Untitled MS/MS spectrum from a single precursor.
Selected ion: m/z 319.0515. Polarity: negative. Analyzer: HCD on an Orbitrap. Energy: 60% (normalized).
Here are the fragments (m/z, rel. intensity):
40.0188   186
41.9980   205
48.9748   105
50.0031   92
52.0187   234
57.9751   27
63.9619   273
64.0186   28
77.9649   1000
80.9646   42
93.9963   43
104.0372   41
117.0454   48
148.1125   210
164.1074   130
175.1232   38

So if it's [M-H]-, the molecule itself is 319.0515 + 1.0073 = 320.0588 Da.
formula_candidates=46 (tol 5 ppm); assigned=C12H17ClN2O4S; error=-3.1 ppm; rdbe=5
Subformula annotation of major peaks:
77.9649 NO2S-, loss of C12H16ClNO2
63.9619 O2S-, loss of C12H16ClN2O2
52.0187 C3H2N-, loss of C9H14ClNO4S
50.0031 C3N-, loss of C9H16ClNO4S
48.9748 HOS-, loss of C12H15ClN2O3
41.9980 CNO-, loss of C11H16ClNO3S; cyanate
40.0188 C2H2N-, loss of C10H14ClNO4S
Parts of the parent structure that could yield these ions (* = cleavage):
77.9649 *S(N)(=O)=O
Solution: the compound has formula C12H17ClN2O4S and SMILES CCC1CCCN(C(=O)c2cc(S(N)(=O)=O)oc2Cl)C1.
